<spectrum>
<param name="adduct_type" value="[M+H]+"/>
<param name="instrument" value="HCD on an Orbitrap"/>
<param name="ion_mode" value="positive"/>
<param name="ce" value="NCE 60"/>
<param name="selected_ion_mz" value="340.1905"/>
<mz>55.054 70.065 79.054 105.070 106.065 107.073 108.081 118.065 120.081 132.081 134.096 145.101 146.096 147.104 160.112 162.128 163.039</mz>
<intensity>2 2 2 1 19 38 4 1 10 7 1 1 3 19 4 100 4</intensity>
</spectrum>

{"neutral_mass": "339.1834", "precursor_ion": "C21H26NO3+", "formula": "C21H25NO3", "groups": "ester, ketone, methoxy, aniline nitrogen, benzene ring", "smiles": "COC(=O)c1ccc(C(=O)CC(Nc2ccc(C)cc2)C(C)C)cc1"}
